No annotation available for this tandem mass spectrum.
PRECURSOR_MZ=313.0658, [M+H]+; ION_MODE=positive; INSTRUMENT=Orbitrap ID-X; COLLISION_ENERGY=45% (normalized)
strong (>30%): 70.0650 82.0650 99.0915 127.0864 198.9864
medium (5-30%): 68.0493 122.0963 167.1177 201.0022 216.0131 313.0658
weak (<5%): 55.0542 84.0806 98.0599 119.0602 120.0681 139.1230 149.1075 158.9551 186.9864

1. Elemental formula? C12H17BrN4O
2. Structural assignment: c1(Br)cnn(CC2CN(C3CCCNC3=O)C2)c1
